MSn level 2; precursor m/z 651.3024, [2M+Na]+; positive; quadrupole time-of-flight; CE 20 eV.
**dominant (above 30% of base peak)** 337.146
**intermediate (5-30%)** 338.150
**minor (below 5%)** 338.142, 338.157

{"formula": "C14H20F2N4O2"}
